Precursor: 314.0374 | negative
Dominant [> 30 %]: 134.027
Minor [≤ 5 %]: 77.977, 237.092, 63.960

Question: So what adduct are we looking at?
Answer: [M-H]-
Question: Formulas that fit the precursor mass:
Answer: C12H14ClN3O3S (+0.8 ppm), C20H10ClNO (-1.3 ppm), C8H13ClF2N5O2P (-5.3 ppm), C8H16Cl2N5O2P (+8.9 ppm), C8H18N3O4PS2 (-9.4 ppm); 68 CHNOPSFCl formulas within 10 ppm
Question: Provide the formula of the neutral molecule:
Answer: C12H14ClN3O3S
Question: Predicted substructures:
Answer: sulfonamide, benzene ring, aryl chloride
Question: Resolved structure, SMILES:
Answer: CCS(=O)(=O)NC(C)c1nc(-c2cccc(Cl)c2)no1
Question: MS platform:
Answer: Bruker timsTOF Pro 2
Question: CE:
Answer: 20/40/60 eV combined
Question: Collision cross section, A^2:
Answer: 265.2
